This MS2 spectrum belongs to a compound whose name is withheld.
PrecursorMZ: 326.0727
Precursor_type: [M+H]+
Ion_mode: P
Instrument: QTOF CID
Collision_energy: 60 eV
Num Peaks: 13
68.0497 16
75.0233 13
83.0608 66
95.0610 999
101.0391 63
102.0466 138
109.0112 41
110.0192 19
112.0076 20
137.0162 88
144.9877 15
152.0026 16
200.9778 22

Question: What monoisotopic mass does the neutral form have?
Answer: 325.0652
Question: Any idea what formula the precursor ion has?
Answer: C14H17ClN3O2S+
Question: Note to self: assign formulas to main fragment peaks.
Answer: 109.0112 C6H5S+; 102.0466 C8H6+; 101.0391 C8H5+; 95.0610 C5H7N2+; 83.0608 C4H7N2+
Question: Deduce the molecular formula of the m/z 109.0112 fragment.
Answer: C6H5S+
Question: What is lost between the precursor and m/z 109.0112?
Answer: C8H12ClN3O2
Question: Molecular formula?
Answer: C14H16ClN3O2S
Question: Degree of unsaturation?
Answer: 8
Question: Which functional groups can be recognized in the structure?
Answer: tertiary amine, benzene ring, pyrazole, aryl chloride
Question: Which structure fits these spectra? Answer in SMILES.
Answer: CN(Cc1ccnn1C)C1CS(=O)(=O)c2ccc(Cl)cc21
Question: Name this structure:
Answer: 5-chloro-3-{methyl[(1-methyl-1H-pyrazol-5-yl)methyl]amino}-2,3-dihydro-1lambda6-benzothiophene-1,1-dione
